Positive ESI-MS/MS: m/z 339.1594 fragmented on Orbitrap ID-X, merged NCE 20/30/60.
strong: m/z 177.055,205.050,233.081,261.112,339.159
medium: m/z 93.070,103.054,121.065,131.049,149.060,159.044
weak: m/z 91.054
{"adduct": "[M+H]+", "fragments": "261.112 C15H17O4+, 233.081 C13H13O4+, 93.070 C7H9+", "neutral_losses": "C6H6 (benzene) to 261.112", "formula": "C21H22O4", "groups": "benzene ring", "smiles": "CCOc1ccc2c(C)c(Cc3ccccc3)c(=O)oc2c1OCC"}
